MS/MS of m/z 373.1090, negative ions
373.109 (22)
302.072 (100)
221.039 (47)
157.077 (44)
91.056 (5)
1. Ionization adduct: [M-H]-
2. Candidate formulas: C16H24ClN2O4P (+0.1 ppm), C16H18N6O3S (+0.4 ppm), C13H28ClN2O4PS (-8.9 ppm); 132 CHNOPSFCl formulas within 10 ppm
3. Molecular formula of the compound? C16H18N6O3S
4. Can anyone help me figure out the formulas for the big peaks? 302.072 C13H12N5O2S-, 221.039 C10H9N2O2S-, 157.077 C10H9N2-, 91.056 C7H7-
5. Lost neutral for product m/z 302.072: C3H5NO
6. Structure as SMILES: N(c1ccn(CCC(N)=O)n1)S(=O)(=O)c1cnn(Cc2ccccc2)c1
7. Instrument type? Bruker timsTOF Pro 2
8. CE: stepped 20/40/60 eV
9. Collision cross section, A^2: 185.8
